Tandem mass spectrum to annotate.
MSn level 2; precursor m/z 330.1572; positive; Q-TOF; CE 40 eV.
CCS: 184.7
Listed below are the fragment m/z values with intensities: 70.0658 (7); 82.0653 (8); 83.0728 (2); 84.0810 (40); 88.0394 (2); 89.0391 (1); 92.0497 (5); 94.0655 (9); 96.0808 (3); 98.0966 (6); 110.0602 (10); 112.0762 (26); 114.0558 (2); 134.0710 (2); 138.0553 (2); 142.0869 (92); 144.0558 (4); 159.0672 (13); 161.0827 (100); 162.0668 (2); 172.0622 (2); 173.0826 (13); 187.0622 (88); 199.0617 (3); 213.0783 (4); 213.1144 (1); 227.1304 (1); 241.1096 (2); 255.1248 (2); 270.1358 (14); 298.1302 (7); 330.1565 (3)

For [M+H]+ the neutral molecule weighs 330.1572 - 1.0073 = 329.1499.
Accurate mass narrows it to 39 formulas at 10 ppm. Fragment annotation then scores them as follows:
C14H24N3O4P -1.6 ppm, 99%
C15H24ClN3O3 -2.1 ppm, 99%
C16H19N5O3 +3.4 ppm, 100%
Fragment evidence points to C16H19N5O3; deviation +3.4 ppm, 10 rings plus double bonds.
Fragment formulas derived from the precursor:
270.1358 C14H16N5O+, loss of C2H4O2
187.0622 C9H7N4O+, loss of C7H13NO2
173.0826 C9H9N4+, loss of C7H11NO3
161.0827 C8H9N4+, loss of C8H11NO3
142.0869 C7H12NO2+, loss of C9H8N4O
112.0762 C6H10NO+, loss of C10H10N4O2
84.0810 C5H10N+, loss of C11H10N4O3; tetrahydropyridinium (piperidine type)
Possible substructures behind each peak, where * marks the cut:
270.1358 *N1CCCC(C(=O)Nc2cccc(-n3cnnc3)c2)C1
187.0622 *C(=O)Nc1cccc(-n2cnnc2)c1
161.0827 *Nc1cccc(-n2cnnc2)c1
142.0869 *C1CCCN(C(=O)OC)C1
On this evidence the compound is methyl 3-{[3-(4H-1,2,4-triazol-4-yl)phenyl]carbamoyl}piperidine-1-carboxylate (C16H19N5O3), SMILES COC(=O)N1CCCC(C(=O)Nc2cccc(-n3cnnc3)c2)C1.
